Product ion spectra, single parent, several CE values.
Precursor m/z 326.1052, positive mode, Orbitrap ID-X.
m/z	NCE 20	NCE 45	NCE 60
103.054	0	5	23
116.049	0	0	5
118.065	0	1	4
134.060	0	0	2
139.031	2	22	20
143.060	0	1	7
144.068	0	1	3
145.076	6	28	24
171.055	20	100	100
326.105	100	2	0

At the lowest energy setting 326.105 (C18H17ClN3O+) is the base peak; at the highest, 171.055 (C10H7N2O+) is.
Question: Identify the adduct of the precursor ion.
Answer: [M+H]+
Question: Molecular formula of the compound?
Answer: C18H16ClN3O
Question: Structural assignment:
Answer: O=C(NCCc1ccc(Cl)cc1)c1cccn1-c1cccnc1
Question: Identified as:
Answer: N-[2-(4-CHLOROPHENYL)ETHYL]-1-(PYRIDIN-3-YL)-1H-PYRROLE-2-CARBOXAMIDE
